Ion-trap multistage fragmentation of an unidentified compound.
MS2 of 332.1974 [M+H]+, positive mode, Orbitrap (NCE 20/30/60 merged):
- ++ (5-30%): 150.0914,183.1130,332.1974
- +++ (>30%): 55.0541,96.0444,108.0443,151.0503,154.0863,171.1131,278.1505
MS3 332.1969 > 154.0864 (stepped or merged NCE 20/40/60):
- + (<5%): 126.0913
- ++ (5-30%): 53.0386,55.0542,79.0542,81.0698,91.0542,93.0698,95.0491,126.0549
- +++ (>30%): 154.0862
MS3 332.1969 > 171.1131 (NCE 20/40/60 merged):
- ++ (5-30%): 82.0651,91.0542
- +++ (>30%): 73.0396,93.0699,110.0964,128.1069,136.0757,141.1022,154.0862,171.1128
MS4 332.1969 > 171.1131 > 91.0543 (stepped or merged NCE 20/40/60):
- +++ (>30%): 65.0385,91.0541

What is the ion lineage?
C18H26N3O3+ -(C10H14N2O)-> C8H12NO2+
C18H26N3O3+ -(C10H11NO)-> C8H15N2O2+ -(CH8N2O2)-> C7H7+
Q: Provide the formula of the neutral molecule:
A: C18H25N3O3
Q: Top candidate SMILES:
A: O=C(NCc1ccc(OCC2CC2)nc1)N1CCC2(CCO2)CC1
Q: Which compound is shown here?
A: N-{[6-(cyclopropylmethoxy)pyridin-3-yl]methyl}-1-oxa-7-azaspiro[3.5]nonane-7-carboxamide
